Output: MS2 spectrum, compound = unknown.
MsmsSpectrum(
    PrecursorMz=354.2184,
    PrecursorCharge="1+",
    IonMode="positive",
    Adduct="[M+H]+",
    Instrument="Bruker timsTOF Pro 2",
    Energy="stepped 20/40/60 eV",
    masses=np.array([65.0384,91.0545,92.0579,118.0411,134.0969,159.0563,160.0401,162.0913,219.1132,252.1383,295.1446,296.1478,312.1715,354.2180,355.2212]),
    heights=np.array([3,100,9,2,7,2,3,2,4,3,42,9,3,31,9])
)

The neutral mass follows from [M+H]+ as 354.2184 - 1.0073 = 353.2111 Da.
Within 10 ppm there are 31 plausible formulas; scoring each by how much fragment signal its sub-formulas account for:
C14H27N9S +0.3 ppm, 85%
C21H27N3O2 +2.3 ppm, 91%
C14H24FN9O +6.6 ppm, 89%
C17H23N9 +9.9 ppm, 86%
Candidate C21H27N3O2 preferred (+2.3 ppm, RDBE 10); candidates such as C14H24FN9O achieve the same coverage only with more heteroatom kinds.
Assigned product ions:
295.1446 C18H19N2O2+, loss of C3H9N
252.1383 C17H18NO+, loss of C4H10N2O
219.1132 C12H15N2O2+, loss of C9H13N
134.0969 C9H12N+, loss of C12H16N2O2
91.0545 C7H7+, loss of C14H21N3O2; benzyl/tropylium
Best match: CCN(Cc1ccccc1)C(=O)c1ccc(CNC(=O)NC(C)C)cc1 [C21H27N3O2]
